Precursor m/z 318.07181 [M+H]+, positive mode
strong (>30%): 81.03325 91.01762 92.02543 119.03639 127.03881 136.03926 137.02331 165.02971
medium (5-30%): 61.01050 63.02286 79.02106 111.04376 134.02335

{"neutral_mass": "317.0648", "candidate_formulas": "C12H13F2N3O3S (-0.1 ppm), C14H11N3O6 (-0.8 ppm), C11H15ClF3NO4 (+1.1 ppm), C8H12FN9S2 (+1.3 ppm), C15H15N3OS2 (-3.5 ppm); 30 CHNOPSFCl formulas within 5 ppm", "formula": "C14H11N3O6", "precursor_ion": "C14H12N3O6+", "fragments": "137.02331 C7H5O3+, 119.03639 C7H5NO+, 81.03325 C5H5O+", "smiles": "c1([N+](=O)[O-])cc(C=NNC(=O)c2cc(O)cc(O)c2)ccc1O", "name": "Neuraminidase-IN-1", "instrument": "Orbitrap ID-X", "collision_energy": "60% (normalized)"}
